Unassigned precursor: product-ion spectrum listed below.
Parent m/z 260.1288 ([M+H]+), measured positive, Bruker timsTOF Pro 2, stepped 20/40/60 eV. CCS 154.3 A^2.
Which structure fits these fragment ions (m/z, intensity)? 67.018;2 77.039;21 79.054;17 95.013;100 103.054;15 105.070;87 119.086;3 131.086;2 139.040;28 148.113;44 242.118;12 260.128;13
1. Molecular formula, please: C15H17NO3
2. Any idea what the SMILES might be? O=C(c1ccoc1)N(CCO)CCc1ccccc1
